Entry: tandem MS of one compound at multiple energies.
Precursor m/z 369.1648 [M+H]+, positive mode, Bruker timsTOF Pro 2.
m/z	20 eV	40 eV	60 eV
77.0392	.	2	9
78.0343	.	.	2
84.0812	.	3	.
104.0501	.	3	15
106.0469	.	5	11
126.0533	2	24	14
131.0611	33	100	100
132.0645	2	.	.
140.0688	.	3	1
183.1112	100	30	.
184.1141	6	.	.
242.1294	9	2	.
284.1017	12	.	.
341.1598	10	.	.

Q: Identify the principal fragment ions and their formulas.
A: 183.1112 C7H14F3N2+, 126.0533 C4H7F3N+, 106.0469 C4H6F2N+
Q: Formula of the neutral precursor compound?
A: C16H19F3N6O
Q: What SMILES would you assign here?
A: CC1CN(C(=O)Cc2ccc(-n3cnnn3)cc2)CCN1CC(F)(F)F
